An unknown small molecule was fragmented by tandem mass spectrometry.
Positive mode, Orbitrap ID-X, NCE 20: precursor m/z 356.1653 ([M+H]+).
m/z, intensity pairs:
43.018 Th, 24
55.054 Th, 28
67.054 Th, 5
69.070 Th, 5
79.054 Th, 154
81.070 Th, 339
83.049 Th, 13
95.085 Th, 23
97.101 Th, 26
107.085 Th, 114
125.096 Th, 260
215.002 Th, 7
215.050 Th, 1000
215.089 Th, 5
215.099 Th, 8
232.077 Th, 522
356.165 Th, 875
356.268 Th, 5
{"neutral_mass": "355.1584", "formula": "C21H22FNO3", "groups": "amide, benzene ring, aryl fluoride", "smiles": "O=C(NC1CCC12CCOCC2)c1cccc(Oc2ccc(F)cc2)c1"}
